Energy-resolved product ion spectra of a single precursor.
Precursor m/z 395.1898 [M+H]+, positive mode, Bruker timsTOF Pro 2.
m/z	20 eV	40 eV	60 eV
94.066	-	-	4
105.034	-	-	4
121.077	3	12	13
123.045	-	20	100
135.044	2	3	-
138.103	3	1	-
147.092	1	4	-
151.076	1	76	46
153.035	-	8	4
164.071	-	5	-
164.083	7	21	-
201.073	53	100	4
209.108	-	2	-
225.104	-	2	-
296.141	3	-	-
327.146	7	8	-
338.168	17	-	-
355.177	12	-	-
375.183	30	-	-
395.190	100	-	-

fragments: 375.183 C19H24FN4O3+, 355.177 C19H23N4O3+, 201.073 C10H11F2O2+, 151.076 C9H11O2+, 121.077 C7H9N2+
formula: C19H24F2N4O3
name: 1-{[4-(difluoromethoxy)-3-ethoxyphenyl]methyl}-1-methyl-3-(4,5,6,7-tetrahydro-1H-indazol-5-yl)urea
smiles: CCOc1cc(CN(C)C(=O)NC2CCc3[nH]ncc3C2)ccc1OC(F)F
